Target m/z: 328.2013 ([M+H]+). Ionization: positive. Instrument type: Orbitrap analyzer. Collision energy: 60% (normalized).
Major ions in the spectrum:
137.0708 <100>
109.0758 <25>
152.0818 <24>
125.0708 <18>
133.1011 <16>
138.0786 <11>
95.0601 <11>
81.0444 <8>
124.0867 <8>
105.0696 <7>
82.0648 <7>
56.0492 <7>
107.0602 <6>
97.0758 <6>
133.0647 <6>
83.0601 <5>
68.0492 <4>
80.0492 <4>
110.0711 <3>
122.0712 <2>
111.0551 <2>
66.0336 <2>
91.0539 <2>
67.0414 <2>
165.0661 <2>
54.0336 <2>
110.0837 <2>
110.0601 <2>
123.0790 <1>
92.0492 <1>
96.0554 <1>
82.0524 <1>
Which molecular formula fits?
C19H25N3O2
What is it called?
N-({5H,6H,8H-imidazo[2,1-c][1,4]oxazin-3-yl}methyl)-3-[4-(propan-2-yl)phenyl]propanamide
Structural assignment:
C(NC(=O)CCc1ccc(C(C)C)cc1)c1cnc2n1CCOC2
